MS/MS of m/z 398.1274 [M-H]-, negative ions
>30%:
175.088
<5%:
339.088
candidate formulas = C21H22ClN3O3 (-0.7 ppm), C17H23FN3O5P (-3.2 ppm), C12H27ClN7O2PS (-6.6 ppm), C17H25F4NOS2 (+8.3 ppm); 133 CHNOPSFCl formulas within 10 ppm
formula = C21H22ClN3O3
precursor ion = C21H21ClN3O3-
groups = amide, benzene ring, aryl chloride
smiles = CC(=O)NC(CC(=O)Nc1ccc2c(c1)CCN2C(C)=O)c1ccc(Cl)cc1
instrument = Bruker timsTOF Pro 2
collision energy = 40 eV
ccs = 204.9
